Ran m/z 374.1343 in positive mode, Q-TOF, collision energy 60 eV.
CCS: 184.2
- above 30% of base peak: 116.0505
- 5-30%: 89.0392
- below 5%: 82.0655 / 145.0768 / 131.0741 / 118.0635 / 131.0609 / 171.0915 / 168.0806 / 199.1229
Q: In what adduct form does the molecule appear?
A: [M+H]+
Q: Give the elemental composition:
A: C19H20FN3O2S
Q: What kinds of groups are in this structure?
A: tertiary amine; nitrile; sulfonamide; benzene ring; piperidine; aryl fluoride
Q: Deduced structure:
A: N#Cc1ccccc1CN1CCC(NS(=O)(=O)c2ccc(F)cc2)CC1
Q: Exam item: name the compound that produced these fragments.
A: N-{1-[(2-cyanophenyl)methyl]piperidin-4-yl}-4-fluorobenzene-1-sulfonamide
